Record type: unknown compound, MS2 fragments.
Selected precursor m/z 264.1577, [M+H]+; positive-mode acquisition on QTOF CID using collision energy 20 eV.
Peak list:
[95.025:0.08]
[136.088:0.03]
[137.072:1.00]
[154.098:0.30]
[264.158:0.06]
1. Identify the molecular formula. C11H17N7O
2. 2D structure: C(=O)(NC(C)(C)c1nnn[nH]1)c1ccn(C(C)C)n1
